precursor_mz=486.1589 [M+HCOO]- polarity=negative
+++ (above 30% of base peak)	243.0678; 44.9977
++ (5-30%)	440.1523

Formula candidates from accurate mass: C19H34Cl2NO4P (+1.0 ppm), C25H20FN5O2 (+1.3 ppm), C12H27F3N5O7P (+1.5 ppm), C12H30F2N5O6PS (-3.5 ppm), C18H30Cl2F5NO (-4.0 ppm); 100 CHNOPSFCl formulas within 5 ppm
Elemental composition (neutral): C25H20FN5O2
Which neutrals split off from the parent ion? CH2O2 (formic acid from the adduct) to 440.1523
Structure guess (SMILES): O=C(NCCn1ncc2c(=O)n(Cc3ccc(F)cc3)cnc21)c1cccc2ccccc12
Instrument: Orbitrap ID-X
Which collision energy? NCE 20%
